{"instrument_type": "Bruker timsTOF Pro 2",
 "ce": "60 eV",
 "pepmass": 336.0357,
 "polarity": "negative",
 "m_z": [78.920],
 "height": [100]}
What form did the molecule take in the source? [M-H]-. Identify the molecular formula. C14H16BrN3O2. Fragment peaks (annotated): 78.920 Br-. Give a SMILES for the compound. Cc1noc(C)c1C(C)(C)NC(=O)c1cncc(Br)c1.
